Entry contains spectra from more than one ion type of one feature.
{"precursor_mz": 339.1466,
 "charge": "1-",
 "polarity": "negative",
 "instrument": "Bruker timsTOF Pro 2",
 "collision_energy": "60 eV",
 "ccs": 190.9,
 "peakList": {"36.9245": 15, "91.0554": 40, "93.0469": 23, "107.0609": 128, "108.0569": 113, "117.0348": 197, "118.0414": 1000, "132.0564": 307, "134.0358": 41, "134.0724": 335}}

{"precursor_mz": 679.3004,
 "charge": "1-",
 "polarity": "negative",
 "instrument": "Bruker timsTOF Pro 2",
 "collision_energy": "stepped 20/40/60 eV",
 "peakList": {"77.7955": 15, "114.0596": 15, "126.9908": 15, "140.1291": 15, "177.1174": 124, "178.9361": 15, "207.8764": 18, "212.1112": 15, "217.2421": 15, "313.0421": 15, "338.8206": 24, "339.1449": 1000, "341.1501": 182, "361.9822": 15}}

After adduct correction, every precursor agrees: 340.1539 from 339.1466 as [M-H]-; 340.1538 from 679.3004 as [2M-H]-.
1. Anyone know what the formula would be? C18H20N4O3
2. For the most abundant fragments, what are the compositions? from the [2M-H]- precursor, 339.1449 C18H19N4O3-
3. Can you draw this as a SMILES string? Cc1nccnc1N1CCN(C(=O)Cc2ccc(C(=O)O)cc2)CC1
